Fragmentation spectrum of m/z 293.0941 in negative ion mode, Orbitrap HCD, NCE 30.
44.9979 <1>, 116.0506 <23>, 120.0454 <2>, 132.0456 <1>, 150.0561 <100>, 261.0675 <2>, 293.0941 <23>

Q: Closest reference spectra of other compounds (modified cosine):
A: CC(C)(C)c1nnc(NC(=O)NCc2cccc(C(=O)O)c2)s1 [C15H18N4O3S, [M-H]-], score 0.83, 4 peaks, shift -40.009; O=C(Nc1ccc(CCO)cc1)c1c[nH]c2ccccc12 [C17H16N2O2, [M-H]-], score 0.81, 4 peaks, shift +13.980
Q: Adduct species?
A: [M-H]-
Q: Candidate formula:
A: C17H14N2O3
Q: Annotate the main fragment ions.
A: 150.0561 C8H8NO2-; 116.0506 C8H6N-
Q: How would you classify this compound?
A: Benzene and substituted derivatives
Q: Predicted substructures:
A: ester; amide; methoxy; benzene ring; indole
Q: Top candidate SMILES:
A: c1ccc(NC(=O)c2c[nH]c3ccccc23)c(C(=O)OC)c1
Q: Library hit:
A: Cephalandole B
